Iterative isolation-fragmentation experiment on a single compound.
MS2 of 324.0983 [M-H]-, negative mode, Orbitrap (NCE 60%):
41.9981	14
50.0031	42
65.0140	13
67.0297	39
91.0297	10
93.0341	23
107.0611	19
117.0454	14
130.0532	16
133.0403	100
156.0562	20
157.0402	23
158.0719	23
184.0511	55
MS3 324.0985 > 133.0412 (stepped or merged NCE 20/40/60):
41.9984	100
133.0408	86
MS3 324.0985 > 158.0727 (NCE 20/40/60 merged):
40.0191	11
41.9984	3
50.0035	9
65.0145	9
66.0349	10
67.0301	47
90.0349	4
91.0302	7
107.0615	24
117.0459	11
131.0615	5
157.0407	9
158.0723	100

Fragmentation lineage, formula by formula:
C17H14N3O4- -(C8H6O4)-> C9H8N3-
Question: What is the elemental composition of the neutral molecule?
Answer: C17H15N3O4
Question: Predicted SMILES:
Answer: Cc1ccc(CC(=O)Nc2cccc(-n3ccc(C(=O)O)n3)c2)o1
